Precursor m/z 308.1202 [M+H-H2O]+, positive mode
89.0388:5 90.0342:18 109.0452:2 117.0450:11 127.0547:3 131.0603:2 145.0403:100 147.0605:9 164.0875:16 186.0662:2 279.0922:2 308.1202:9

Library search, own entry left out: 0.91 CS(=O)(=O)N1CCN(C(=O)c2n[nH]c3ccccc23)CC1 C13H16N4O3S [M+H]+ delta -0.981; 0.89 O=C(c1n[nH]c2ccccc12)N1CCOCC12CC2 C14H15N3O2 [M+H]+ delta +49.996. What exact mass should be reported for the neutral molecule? 325.1227. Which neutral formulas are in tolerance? C11H16FN9S (+0.5 ppm), C10H18ClF2N7O (+1.7 ppm), C18H16FN3O2 (+2.6 ppm), C8H14F3N9O2 (+3.8 ppm), C10H20F5N3OS (-3.8 ppm); 48 CHNOPSFCl formulas within 10 ppm. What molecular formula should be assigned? C18H16FN3O2. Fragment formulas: 164.0875 C10H11FN+; 147.0605 C10H8F+; 145.0403 C8H5N2O+; 117.0450 C7H5N2+; 89.0388 C7H5+. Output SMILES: O=C(c1n[nH]c2ccccc12)N1CC(O)CC1c1ccc(F)cc1. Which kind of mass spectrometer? Bruker timsTOF Pro 2. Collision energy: stepped 20/40/60 eV. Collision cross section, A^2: 175.3.
